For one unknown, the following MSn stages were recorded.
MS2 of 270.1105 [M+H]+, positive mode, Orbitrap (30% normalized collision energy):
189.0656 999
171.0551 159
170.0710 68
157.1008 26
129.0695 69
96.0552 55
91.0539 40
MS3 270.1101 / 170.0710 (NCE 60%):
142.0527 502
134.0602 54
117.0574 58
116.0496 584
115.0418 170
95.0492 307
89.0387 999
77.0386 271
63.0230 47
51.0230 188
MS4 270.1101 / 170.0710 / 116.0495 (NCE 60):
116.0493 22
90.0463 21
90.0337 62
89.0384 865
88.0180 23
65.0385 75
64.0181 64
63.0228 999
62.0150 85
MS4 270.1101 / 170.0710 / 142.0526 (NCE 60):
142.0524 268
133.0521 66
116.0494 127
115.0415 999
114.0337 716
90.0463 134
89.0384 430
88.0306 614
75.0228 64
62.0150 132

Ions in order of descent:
C12H12N7O+, minus C2H4N4O gives C10H8N3+, minus C2H2N2 gives C8H6N+
C12H12N7O+, minus C2H4N4O gives C10H8N3+, minus CH2N gives C9H6N2+
What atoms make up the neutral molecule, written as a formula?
C12H11N7O
Structural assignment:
O=C(NCc1nn[nH]n1)c1ccn(-c2ccccc2)n1
